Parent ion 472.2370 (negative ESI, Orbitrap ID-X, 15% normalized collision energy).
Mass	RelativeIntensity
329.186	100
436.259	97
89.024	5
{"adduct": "[M+Cl]-", "formula": "C26H35N3O3", "name": "IDO-IN-4", "smiles": "Cc1ccc(NC(=O)Nc2cc(C3CC3C(=O)O)ccc2N(CC(C)C)CC(C)C)cc1"}
